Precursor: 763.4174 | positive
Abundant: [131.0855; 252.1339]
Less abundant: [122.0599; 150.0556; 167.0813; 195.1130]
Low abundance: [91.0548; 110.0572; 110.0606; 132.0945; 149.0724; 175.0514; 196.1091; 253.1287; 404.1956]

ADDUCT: [2M+H]+
NEUTRAL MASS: 381.2052
FORMULA: C22H27N3O3
FRAGMENTS: 252.1339 C12H18N3O3+, 195.1130 C10H15N2O2+, 167.0813 C8H11N2O2+, 150.0556 C8H8NO2+, 131.0855 C10H11+, 122.0599 C7H8NO+
RDBE: 11
SMILES: O=C(NCCC)Nc1cccc(OCC(=O)NC2CCCc3ccccc32)c1
INSTRUMENT: Bruker timsTOF Pro 2
COLLISION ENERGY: 60 eV
CCS: 278.0
